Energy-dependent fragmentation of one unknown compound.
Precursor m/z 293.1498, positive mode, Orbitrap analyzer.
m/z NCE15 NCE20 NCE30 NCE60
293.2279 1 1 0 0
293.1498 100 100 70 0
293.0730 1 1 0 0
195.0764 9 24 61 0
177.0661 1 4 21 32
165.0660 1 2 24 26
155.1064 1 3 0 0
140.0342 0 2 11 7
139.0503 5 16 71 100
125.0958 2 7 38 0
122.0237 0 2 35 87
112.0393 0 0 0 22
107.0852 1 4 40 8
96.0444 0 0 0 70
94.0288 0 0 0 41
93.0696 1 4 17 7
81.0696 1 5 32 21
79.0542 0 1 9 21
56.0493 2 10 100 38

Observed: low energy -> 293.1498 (C15H21N2O4+) base peak; high energy -> 139.0503 (C6H7N2O2+) base peak.
Adduct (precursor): [M+H]+
For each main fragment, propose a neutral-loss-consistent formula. 195.0764 C9H11N2O3+, 177.0661 C9H9N2O2+, 165.0660 C8H9N2O2+, 139.0503 C6H7N2O2+, 125.0958 C8H13O+, 122.0237 C6H4NO2+, 112.0393 C5H6NO2+, 107.0852 C8H11+
Suggest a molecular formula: C15H20N2O4
SMILES: O=C(NC1CCOC2(CCOCC2)C1)c1cncc(O)c1
